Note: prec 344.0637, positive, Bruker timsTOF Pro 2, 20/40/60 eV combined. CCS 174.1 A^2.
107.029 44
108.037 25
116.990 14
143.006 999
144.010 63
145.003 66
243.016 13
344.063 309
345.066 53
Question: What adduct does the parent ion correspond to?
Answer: [M+H]+
Question: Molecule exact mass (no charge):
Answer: 343.0558
Question: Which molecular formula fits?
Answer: C14H15ClFN3O2S
Question: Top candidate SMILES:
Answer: O=C(c1snnc1C)N(CCOC)Cc1ccc(F)cc1Cl
